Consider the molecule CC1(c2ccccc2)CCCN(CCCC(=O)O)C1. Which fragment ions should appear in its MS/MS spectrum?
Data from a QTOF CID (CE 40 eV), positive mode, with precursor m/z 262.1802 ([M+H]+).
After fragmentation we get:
70.0660 (21, C4H8N+), 79.0551 (22, C6H7+), 81.0706 (40, C6H9+), 87.0448 (134, C4H7O2+), 91.0553 (999, C7H7+), 98.0610 (123, C5H8NO+), 98.0969 (24, C6H12N+), 105.0708 (236, C8H9+), 115.0552 (72, C9H7+), 117.0706 (382, C9H9+), 131.0862 (54, C10H11+), 262.1805 (99, C16H24NO2+)
CCS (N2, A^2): 157.0
